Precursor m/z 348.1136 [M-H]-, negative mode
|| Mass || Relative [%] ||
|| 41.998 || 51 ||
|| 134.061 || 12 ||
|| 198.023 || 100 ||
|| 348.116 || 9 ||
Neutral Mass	349.1209
Formula	C15H19N5O3S
Fragments	198.023 C8H8NO3S-, 134.061 C8H8NO-, 41.998 CNO-
Rdbe	9
Smiles	Cc1ccc(S(=O)(=O)N2CCCC2c2nncn2C)cc1C(N)=O
Instrument	Orbitrap ID-X
Collision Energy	merged NCE 20/30/60
